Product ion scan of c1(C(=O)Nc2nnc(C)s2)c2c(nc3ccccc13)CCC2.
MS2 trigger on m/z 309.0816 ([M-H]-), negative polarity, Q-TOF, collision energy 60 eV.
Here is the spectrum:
166.0661 100 C12H8N-
193.0767 65 C13H9N2-
236.0823 56
168.0823 38 C12H10N-
191.0626 16 C13H7N2-
114.0135 15 C3H4N3S-
72.9859 3
